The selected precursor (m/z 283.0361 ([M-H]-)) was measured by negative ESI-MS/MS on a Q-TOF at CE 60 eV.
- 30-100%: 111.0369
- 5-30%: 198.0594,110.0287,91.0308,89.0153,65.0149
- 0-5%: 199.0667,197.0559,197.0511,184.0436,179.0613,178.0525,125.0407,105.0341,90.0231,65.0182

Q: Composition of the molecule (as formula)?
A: C12H10F2N2O2S
Q: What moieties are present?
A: aniline nitrogen, sulfonamide, benzene ring, pyridine, aryl fluoride
Q: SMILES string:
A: Cc1cc(F)cc(S(=O)(=O)Nc2ccncc2F)c1
